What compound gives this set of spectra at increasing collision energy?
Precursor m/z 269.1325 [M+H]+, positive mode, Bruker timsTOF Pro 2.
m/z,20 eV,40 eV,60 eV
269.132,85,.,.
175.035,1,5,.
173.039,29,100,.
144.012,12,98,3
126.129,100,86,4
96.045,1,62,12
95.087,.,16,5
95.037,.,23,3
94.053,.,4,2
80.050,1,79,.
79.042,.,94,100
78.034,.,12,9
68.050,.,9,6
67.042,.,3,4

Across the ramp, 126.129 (C8H16N+) is the base peak at the low end and 79.042 (C5H5N+) at the high end.
Q: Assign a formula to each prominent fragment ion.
173.039 C6H9N2O2S+, 144.012 C5H6NO2S+, 126.129 C8H16N+, 95.087 C7H11+, 80.050 C5H6N+, 79.042 C5H5N+, 78.034 C5H4N+
Proposed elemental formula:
C13H20N2O2S
Structure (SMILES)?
CC1CCC(N(C)S(=O)(=O)c2cccnc2)CC1
